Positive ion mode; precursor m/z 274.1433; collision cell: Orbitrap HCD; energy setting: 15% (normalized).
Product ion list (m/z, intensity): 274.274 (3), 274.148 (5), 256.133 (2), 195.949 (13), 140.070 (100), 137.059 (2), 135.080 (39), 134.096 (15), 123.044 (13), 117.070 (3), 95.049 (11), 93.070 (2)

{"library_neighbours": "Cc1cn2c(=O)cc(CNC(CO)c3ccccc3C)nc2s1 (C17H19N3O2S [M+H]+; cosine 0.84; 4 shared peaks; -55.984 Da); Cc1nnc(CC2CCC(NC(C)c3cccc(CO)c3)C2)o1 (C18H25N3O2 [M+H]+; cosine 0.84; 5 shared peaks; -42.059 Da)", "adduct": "[M+H]+", "formula": "C16H19NO3", "fragments": "140.070 C7H10NO2+; 135.080 C9H11O+; 134.096 C9H12N+; 123.044 C7H7O2+; 95.049 C6H7O+", "smiles": "Cc1ccc(CC(=O)NC(CO)c2ccccc2C)o1"}
